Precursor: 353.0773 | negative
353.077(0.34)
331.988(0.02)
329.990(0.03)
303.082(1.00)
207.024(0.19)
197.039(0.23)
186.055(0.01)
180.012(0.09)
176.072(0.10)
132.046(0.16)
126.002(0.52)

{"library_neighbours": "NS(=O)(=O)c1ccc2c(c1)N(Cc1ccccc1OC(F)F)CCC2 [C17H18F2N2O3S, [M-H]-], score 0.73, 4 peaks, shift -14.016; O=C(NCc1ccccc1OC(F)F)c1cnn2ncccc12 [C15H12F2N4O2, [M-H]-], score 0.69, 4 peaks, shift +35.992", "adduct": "[M-H]-", "formula": "C16H16F2N2O3S", "fragments": "303.082 C15H15N2O3S-, 197.039 C8H9N2O2S-, 176.072 C10H10NO2-, 132.046 C8H6NO-, 126.002 C5H4NOS-", "groups": "amide, benzene ring, thiophene", "smiles": "C(=O)(CCNC(=O)c1ccsc1)NCc1ccccc1OC(F)F", "instrument": "Bruker timsTOF Pro 2", "collision_energy": "20 eV", "ccs": "174.6"}
